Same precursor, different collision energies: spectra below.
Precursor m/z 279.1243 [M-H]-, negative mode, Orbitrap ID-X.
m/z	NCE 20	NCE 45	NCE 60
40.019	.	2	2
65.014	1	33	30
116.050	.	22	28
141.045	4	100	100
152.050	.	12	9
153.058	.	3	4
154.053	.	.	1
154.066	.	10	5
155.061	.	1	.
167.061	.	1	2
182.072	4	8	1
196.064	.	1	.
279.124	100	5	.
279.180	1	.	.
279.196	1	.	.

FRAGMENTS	116.050 C8H6N-, 65.014 C3HN2-
FORMULA	C16H16N4O
SMILES	O=C(NCC1CC1)c1cc(-c2c[nH]c3ccccc23)n[nH]1
